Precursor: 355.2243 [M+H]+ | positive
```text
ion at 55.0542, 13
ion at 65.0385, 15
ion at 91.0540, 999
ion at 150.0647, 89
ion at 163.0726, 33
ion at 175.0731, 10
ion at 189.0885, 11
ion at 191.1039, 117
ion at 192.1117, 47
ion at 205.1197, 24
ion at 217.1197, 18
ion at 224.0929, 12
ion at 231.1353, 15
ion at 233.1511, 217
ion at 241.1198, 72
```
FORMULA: C19H26N6O
FRAGMENTS: 241.1198 C12H13N6+, 233.1511 C11H17N6+, 192.1117 C8H12N6+, 191.1039 C8H11N6+, 91.0540 C7H7+
CLASS: Purines and purine derivatives
NP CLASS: Alkaloids; Pseudoalkaloids; Phenylalanine-derived alkaloids
SMILES: CCC(CO)Nc1nc(NCc2ccccc2)c2ncn(C(C)C)c2n1
NAME: roscovitine
INSTRUMENT: Orbitrap ID-X
COLLISION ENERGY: NCE 60
